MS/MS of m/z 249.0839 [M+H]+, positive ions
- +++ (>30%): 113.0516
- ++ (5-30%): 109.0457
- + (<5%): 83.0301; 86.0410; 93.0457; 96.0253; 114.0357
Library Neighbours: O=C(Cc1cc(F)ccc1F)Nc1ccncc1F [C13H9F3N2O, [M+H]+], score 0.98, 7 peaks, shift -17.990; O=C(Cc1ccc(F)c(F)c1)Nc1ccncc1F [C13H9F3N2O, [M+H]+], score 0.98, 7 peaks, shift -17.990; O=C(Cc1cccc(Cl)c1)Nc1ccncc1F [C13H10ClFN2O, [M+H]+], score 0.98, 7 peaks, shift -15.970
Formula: C13H10F2N2O
Rdbe: 9
Smiles: O=C(Cc1cccc(F)c1)Nc1ccncc1F
Instrument: Bruker timsTOF Pro 2
Collision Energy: 40 eV
Ccs: 156.0
